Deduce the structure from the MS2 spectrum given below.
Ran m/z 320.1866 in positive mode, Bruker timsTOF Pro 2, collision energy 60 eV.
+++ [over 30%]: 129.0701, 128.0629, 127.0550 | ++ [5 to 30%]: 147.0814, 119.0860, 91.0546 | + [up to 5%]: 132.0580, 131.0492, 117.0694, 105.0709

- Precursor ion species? [M+H]+
- State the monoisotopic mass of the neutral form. 319.1784
- Which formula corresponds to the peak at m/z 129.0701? C10H9+
- Which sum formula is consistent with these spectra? C18H25NO4
- Structure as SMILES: CC(C)c1ccccc1C(=O)NCC(C(=O)O)C1CCOCC1
